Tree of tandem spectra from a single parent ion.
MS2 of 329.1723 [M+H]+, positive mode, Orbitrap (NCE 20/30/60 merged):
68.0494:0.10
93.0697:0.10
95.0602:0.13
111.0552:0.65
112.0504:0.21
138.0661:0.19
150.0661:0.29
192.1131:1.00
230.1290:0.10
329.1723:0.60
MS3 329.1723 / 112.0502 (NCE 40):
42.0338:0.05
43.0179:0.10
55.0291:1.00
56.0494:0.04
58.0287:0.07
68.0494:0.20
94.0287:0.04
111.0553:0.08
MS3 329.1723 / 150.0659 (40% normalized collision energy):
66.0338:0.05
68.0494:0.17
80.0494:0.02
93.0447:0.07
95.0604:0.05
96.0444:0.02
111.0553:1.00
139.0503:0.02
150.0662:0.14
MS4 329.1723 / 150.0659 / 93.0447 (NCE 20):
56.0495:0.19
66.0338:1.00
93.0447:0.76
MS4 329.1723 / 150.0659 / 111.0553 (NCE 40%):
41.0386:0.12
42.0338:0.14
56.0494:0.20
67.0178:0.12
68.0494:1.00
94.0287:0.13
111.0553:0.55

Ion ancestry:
C16H21N6O2+, minus C12H15N3O gives C4H6N3O+
C16H21N6O2+, minus C9H13N3O gives C7H8N3O+, minus C2H3NO gives C5H5N2+
C16H21N6O2+, minus C9H13N3O gives C7H8N3O+, minus C2HN gives C5H7N2O+
{"formula": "C16H20N6O2", "smiles": "Cc1ccnc(C(=O)N2CCC(C3CC3)C2c2n[nH]c(=O)n2C)n1", "name": "3-[3-cyclopropyl-1-(4-methylpyrimidine-2-carbonyl)pyrrolidin-2-yl]-4-methyl-4,5-dihydro-1H-1,2,4-triazol-5-one"}
